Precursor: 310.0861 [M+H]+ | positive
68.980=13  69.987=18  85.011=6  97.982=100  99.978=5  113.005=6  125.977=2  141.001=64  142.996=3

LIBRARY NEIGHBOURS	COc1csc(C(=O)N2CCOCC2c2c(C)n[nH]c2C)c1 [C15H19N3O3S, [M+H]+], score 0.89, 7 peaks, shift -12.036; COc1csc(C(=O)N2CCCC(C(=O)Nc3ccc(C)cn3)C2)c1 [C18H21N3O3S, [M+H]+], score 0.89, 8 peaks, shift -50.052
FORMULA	C13H15N3O4S
FRAGMENTS	141.001 C6H5O2S+; 113.005 C5H5OS+; 85.011 C4H5S+; 69.987 C3H2S+; 68.980 C3HS+
SMILES	COc1csc(C(=O)N2CCOCC2c2nnc(C)o2)c1
INSTRUMENT	Bruker timsTOF Pro 2
COLLISION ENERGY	60 eV
CCS	168.3
